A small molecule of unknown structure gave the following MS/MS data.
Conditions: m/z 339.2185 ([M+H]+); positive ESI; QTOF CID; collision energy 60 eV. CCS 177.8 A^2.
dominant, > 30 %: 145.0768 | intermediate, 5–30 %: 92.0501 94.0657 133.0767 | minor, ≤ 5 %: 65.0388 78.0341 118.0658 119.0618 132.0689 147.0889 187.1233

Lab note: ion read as [M+H]+, so M = 339.2185 - 1.0073 = 338.2112 Da.
Accurate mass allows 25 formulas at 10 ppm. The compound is C20H26N4O (+1.7 ppm, 10 rings plus double bonds).
Identify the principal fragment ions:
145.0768 C9H9N2+, loss of C11H18N2O
133.0767 C8H9N2+, loss of C12H18N2O
132.0689 C8H8N2+, loss of C12H19N2O
94.0657 C6H8N+, loss of C14H19N3O
92.0501 C6H6N+, loss of C14H21N3O
Portions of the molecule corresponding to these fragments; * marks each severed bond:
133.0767 *Cc1nc2ccccc2n1*
132.0689 *Cc1nc2ccccc2n1*
94.0657 *C(C)n1cccc1
92.0501 *C(C)n1cccc1
Solution: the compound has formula C20H26N4O and SMILES CC(CC(=O)NCCc1nc2ccccc2n1C(C)C)n1cccc1.
